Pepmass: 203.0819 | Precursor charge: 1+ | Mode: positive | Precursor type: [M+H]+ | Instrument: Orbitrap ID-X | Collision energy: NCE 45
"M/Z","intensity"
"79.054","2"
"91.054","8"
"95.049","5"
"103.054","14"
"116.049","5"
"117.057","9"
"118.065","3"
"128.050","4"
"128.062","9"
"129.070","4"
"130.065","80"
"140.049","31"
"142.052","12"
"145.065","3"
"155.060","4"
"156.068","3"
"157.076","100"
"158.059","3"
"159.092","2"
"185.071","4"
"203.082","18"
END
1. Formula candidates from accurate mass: C11H10N2O2 (+2.0 ppm), C6H13F3N2S (-2.6 ppm), C8H11FN2O3 (-3.7 ppm)
2. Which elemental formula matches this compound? C11H10N2O2
3. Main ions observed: 157.076 C10H9N2+; 142.052 C9H6N2+; 140.049 C10H6N+
4. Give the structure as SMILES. O=C(O)Cc1cn[nH]c1-c1ccccc1
5. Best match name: 3-(Phenyl)-1H-pyrazole-4-acetic acid
